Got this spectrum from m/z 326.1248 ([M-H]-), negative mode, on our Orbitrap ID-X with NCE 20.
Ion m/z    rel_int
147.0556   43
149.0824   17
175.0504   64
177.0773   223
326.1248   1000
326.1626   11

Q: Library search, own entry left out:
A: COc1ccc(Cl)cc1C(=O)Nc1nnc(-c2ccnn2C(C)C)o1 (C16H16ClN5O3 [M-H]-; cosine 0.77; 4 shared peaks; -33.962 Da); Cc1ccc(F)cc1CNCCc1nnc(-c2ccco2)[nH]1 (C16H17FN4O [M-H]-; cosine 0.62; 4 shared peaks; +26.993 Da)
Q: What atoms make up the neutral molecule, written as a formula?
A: C16H17N5O3
Q: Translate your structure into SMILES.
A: n1ccc(C(=O)Nc2nnc(-c3cccc(OC)c3)o2)n1C(C)C
